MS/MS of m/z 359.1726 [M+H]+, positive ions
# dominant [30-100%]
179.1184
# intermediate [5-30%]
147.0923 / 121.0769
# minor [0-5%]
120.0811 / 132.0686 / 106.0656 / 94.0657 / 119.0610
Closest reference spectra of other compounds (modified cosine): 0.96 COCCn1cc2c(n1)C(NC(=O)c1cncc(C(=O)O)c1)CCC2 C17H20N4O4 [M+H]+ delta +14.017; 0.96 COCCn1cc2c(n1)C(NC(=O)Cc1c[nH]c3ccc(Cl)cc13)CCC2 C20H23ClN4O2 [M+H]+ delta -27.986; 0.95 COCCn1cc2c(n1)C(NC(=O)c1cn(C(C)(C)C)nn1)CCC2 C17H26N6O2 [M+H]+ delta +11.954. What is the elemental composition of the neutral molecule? C18H22N4O4. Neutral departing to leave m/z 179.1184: C8H8N2O3. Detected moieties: carboxylic acid, amide, methoxy, pyridine, pyrazole. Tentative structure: COCCn1cc2c(n1)C(NC(=O)c1ccc(C(=O)O)c(C)n1)CCC2. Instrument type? Bruker timsTOF Pro 2. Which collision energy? 40 eV.
